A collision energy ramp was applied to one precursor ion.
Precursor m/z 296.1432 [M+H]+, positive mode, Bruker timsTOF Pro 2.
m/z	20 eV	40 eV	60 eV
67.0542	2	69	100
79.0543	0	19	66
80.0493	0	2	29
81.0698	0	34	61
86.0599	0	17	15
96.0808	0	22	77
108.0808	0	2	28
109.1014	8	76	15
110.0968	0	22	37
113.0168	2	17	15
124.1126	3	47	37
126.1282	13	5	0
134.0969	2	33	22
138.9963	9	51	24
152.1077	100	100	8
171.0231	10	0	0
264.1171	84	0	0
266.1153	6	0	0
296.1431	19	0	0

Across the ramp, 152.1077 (C9H14NO+) is the base peak at the low end and 67.0542 (C5H7+) at the high end.
Propose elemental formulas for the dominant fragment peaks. 264.1171 C13H18N3OS+, 152.1077 C9H14NO+, 138.9963 C5H3N2OS+, 134.0969 C9H12N+, 126.1282 C8H16N+, 124.1126 C8H14N+, 113.0168 C4H5N2S+, 110.0968 C7H12N+. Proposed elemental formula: C14H21N3O2S. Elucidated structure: COCc1csc(NC(=O)N2CCCC2C2CCC2)n1.
